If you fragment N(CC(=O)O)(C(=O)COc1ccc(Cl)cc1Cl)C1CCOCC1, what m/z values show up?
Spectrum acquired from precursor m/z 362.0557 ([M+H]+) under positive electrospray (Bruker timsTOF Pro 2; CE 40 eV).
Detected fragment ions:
174.972 100
146.977 16
111.000 11
231.994 6
144.962 5
203.998 5
85.065 4
88.040 4
112.009 2
128.072 2
Collision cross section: 182.6
